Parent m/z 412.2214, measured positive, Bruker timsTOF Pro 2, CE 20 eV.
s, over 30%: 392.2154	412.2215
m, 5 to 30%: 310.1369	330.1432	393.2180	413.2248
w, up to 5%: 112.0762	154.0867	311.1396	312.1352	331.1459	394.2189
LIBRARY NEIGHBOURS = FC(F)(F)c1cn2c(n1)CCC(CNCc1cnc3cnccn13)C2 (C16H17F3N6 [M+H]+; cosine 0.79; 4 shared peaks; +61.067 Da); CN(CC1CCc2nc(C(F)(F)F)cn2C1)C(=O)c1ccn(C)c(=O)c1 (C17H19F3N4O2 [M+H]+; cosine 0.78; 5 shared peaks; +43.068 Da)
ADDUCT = [M+H]+
CANDIDATE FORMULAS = C24H30FN3S (-0.8 ppm), C13H30ClF4N7O (+1.2 ppm), C21H28F3N3O2 (+1.9 ppm), C24H25N7 (-7.3 ppm); 75 CHNOPSFCl formulas within 10 ppm
FORMULA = C21H28F3N3O2
FRAGMENTS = 392.2154 C21H28F2N3O2+; 330.1432 C15H19F3N3O2+; 310.1369 C15H18F2N3O2+; 154.0867 C8H12NO2+; 112.0762 C6H10NO+
NEUTRAL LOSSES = FH (hydrogen fluoride) to 392.2154
SMILES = CC(=O)N1CCC(C(=O)Nc2cc(C(F)(F)F)ccc2NC2CCCCC2)CC1
NAME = 1-acetyl-N-[2-(cyclohexylamino)-5-(trifluoromethyl)phenyl]piperidine-4-carboxamide
